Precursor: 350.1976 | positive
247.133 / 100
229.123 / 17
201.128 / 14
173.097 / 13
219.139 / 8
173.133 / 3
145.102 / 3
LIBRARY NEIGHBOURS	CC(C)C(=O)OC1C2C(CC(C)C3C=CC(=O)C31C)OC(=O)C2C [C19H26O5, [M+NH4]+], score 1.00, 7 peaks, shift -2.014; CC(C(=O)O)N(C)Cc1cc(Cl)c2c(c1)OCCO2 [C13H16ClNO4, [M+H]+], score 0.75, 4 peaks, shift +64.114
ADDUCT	[M+NH4]+
FORMULA	C19H24O5
CLASS	Terpene lactones
NP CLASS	Terpenoids > Sesquiterpenoids
GROUPS	ester; lactone; ketone
SMILES	C(=C)(C)C(=O)OC1C2C(CC(C)C3C=CC(=O)C31C)OC(=O)C2C
NAME	Arnicolide D
MAIN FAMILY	Asteraceae
INSTRUMENT	Orbitrap ID-X
COLLISION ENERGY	NCE 20%
